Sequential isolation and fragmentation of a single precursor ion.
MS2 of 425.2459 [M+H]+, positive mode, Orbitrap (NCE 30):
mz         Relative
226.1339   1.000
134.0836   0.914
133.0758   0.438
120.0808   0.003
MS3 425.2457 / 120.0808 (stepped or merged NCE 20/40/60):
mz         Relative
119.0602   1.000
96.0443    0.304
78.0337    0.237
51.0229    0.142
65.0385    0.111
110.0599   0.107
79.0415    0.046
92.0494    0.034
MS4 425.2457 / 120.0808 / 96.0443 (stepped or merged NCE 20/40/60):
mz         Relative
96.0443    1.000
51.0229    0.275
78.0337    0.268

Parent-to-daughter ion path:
C26H29N6+, minus C18H19N5 gives C8H10N+
{"formula": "C26H28N6", "class": "2-pyridylmethylamines", "smiles": "c1ccc(CN(CCN(Cc2ccccn2)Cc2ccccn2)Cc2ccccn2)nc1", "name": "TPEN"}
